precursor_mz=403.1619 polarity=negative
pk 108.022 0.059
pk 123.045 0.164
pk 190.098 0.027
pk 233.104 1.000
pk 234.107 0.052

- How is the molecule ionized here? [M+HCOO]-
- Neutral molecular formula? C18H22N4O4
- Write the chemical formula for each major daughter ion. 233.104 C11H13N4O2-; 123.045 C7H7O2-
- Functional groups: amide, methoxy, benzene ring, pyrazole
- SMILES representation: COc1ccc(OCCC(=O)N2CCc3c(cnn3C)C2C(N)=O)cc1
- Which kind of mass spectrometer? Bruker timsTOF Pro 2
- Collision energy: 20 eV
- CCS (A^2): 193.4
